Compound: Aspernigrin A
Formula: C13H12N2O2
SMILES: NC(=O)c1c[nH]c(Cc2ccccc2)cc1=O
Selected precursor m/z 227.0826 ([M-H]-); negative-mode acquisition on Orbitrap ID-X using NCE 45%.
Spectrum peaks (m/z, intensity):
Medium (5-30%)	41.9984, 115.0555, 209.0717, 227.0821
Strong (above 30% of base peak)	184.0766
